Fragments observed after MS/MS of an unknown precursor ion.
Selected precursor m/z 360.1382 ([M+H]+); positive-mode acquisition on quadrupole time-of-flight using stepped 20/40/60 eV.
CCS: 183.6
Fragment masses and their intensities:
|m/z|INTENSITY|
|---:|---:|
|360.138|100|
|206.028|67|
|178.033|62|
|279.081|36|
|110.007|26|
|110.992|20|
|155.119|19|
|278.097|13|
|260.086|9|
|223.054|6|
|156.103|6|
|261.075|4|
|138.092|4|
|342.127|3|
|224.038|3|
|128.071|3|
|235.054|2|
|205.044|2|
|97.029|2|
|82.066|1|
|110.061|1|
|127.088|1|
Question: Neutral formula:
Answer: C18H21N3O3S
Question: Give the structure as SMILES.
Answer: c1sccc1-c1nc(CC(=O)N2CC(NC(=O)C3CCC3)C2)c(C)o1
